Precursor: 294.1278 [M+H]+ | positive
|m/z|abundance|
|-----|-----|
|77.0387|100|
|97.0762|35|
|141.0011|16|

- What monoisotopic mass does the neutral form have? 293.1198
- Which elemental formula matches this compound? C14H19N3O2S
- Assigned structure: Cc1cc(C)n(C(C)CNS(=O)(=O)c2ccccc2)n1
- Instrument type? Bruker timsTOF Pro 2
- Which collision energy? 40 eV
- CCS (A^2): 163.9
